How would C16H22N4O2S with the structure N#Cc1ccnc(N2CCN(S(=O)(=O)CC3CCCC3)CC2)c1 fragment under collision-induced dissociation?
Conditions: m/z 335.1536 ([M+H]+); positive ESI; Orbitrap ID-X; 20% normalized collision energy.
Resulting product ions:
55.054[18%] = C4H7+;68.049[4%] = C4H6N+;69.057[9%] = C4H7N+;83.085[42%] = C6H11+;120.056[3%] = C6H6N3+;146.071[6%] = C8H8N3+;189.113[35%] = C10H13N4+;217.054[3%] = C10H9N4S+;335.154[100%] = C16H23N4O2S+
